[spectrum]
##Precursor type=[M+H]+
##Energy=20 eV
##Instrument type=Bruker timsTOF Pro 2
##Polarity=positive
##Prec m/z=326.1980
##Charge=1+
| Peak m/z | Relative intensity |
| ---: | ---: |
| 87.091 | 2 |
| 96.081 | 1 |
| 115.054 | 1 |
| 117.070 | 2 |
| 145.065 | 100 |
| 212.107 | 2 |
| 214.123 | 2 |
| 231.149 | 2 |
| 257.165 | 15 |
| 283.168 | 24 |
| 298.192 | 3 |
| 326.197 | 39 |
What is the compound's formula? C18H23N5O. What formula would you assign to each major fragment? 257.165 C16H21N2O+; 145.065 C10H9O+. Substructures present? amide, tertiary amine, benzene ring, pyrrolidine. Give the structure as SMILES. CN(C)C1CN(C(=O)c2cccc(C3CC3)c2)CC1n1ccnn1.
